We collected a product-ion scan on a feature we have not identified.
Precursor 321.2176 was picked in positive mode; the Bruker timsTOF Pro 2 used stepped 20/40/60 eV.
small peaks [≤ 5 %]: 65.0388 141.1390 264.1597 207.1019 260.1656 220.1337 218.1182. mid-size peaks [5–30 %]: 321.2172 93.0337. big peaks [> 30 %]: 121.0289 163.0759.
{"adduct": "[M+H]+", "formula": "C18H28N2O3", "smiles": "CC(C)Oc1ccc(C(=O)N2CC(C)N(CCO)C(C)C2)cc1"}
